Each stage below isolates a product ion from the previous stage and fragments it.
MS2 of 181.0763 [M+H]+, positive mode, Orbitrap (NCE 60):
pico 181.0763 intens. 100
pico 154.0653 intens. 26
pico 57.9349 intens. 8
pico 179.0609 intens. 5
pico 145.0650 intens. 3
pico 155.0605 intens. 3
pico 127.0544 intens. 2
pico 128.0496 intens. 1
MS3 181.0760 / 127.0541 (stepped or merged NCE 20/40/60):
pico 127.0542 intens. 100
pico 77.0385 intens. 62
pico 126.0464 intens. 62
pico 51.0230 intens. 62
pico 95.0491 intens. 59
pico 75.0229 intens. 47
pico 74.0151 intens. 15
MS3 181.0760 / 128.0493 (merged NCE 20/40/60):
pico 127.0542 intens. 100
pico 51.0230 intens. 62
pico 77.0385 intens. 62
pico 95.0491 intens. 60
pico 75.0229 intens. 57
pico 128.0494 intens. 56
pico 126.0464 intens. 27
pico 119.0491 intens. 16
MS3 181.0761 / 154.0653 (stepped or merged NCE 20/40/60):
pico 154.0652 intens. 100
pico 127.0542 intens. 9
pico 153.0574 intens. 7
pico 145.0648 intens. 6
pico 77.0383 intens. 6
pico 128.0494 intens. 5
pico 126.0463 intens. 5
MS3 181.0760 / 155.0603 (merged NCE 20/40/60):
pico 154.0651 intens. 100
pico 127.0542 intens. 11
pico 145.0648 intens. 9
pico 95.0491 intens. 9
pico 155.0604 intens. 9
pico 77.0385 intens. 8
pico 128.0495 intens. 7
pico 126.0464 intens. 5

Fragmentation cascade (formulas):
C12H9N2+, minus C2H2N2 gives C10H7+
C12H9N2+, minus C3H3N gives C9H6N+
C12H9N2+, minus CHN gives C11H8N+
C12H9N2+, minus C2H2 gives C10H7N2+
Q: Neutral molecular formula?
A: C12H8N2
Q: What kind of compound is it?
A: Phenanthrolines
Q: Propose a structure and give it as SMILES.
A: c1cnc2c(c1)ccc1cccnc12
Q: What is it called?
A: 1,10-phenanthroline
